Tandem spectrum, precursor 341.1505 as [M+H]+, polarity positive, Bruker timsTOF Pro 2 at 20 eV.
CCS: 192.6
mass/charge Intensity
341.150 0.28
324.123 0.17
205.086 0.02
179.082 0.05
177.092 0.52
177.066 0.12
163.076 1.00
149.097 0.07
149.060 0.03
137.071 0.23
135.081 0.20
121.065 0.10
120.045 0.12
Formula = C19H20N2O4
Fragments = 177.092 C11H13O2+; 163.076 C10H11O2+; 137.071 C7H9N2O+
Smiles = C=CCc1cc(OC)ccc1OCC(=O)Nc1ccc(C(N)=O)cc1
